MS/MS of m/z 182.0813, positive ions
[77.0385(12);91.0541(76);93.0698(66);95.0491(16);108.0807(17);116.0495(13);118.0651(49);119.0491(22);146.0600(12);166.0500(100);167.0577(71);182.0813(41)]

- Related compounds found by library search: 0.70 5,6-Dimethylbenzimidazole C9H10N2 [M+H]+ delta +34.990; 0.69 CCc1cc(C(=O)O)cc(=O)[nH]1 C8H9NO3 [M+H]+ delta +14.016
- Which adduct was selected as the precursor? [M+H]+
- Top-ranked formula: C9H11NO3
- Which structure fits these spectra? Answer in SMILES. CC(C)c1cc(C(=O)O)cc(=O)[nH]1
- Which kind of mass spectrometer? Orbitrap ID-X
- Energy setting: NCE 45%
